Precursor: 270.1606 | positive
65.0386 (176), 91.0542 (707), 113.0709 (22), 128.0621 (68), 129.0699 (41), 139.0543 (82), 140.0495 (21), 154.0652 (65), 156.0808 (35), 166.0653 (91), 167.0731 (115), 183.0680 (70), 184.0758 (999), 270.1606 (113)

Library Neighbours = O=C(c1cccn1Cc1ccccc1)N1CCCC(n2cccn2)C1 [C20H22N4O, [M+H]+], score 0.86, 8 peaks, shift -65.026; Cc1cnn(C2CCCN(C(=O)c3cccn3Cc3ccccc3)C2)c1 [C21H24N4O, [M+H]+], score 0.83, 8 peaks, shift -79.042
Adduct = [M+H]+
Formula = C16H19N3O
Groups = amide, secondary amine, benzene ring, piperazine
Smiles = c1ccc(C(=O)N2CCNCC2)n1Cc1ccccc1
Instrument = Orbitrap ID-X, MSn scans merged into one pseudo-MS2
Collision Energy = merged NCE 15/20/40/60
